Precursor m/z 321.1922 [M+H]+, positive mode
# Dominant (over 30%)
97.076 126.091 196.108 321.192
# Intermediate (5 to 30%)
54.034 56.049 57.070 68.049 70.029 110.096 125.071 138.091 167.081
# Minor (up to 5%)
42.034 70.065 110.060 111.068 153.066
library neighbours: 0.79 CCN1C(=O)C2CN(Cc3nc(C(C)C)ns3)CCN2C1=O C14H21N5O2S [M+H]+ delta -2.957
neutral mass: 320.1848
formula: C16H24N4O3
fragments: 196.108 C9H14N3O2+, 126.091 C7H12NO+, 97.076 C5H9N2+
rdbe: 7
groups: imide; tertiary amine; urea; piperazine
smiles: CCN1C(=O)C2CN(Cc3nc(C(C)(C)C)co3)CCN2C1=O
instrument: Orbitrap ID-X, MSn scans merged into one pseudo-MS2
collision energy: merged NCE 20/30/40/60
